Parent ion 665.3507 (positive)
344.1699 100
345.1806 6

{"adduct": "[2M+Na]+", "formula": "C15H23N5O3", "instrument": "Bruker timsTOF Pro 2", "collision_energy": "20 eV", "ccs": "239.3"}
